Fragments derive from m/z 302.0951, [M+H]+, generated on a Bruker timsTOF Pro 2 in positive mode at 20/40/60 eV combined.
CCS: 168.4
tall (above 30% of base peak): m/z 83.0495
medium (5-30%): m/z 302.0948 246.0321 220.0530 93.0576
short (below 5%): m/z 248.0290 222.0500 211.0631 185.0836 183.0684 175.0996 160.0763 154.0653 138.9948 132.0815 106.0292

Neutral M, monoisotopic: 301.0870. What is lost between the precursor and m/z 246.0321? C4H8. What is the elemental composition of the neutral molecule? C17H16ClNO2. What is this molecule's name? N-[2-(2-chlorophenoxy)phenyl]-2-methylcyclopropane-1-carboxamide. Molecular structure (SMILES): CC1CC1C(=O)Nc1ccccc1Oc1ccccc1Cl.
